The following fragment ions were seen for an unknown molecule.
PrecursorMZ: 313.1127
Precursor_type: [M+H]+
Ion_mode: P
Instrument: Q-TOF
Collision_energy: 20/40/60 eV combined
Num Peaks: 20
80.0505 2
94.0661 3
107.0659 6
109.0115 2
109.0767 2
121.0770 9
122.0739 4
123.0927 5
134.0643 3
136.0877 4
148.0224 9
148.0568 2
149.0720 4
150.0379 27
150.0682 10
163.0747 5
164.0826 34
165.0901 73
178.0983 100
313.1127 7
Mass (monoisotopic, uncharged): 312.1045
Formula: C16H16N4OS
Top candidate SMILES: Cn1nc2c(cc1=O)CN(Cc1nc3ccccc3s1)CC2
